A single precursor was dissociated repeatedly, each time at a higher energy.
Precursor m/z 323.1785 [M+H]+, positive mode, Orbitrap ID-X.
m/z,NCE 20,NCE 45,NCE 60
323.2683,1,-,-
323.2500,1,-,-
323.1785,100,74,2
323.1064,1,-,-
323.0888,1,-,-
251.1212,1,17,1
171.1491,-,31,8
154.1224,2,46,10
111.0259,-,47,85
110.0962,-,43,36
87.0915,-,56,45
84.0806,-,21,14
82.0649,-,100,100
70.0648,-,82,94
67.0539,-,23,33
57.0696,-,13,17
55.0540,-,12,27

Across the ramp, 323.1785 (C17H27N2O2S+) is the base peak at the low end and 82.0649 (C5H8N+) at the high end.
Fragments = 251.1212 C13H19N2OS+, 171.1491 C9H19N2O+, 154.1224 C9H16NO+, 111.0259 C6H7S+, 110.0962 C7H12N+, 87.0915 C4H11N2+, 84.0806 C5H10N+, 82.0649 C5H8N+
Formula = C17H26N2O2S
Smiles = Cc1ccsc1CCC(=O)NC1CCN(C2CCOCC2)C1
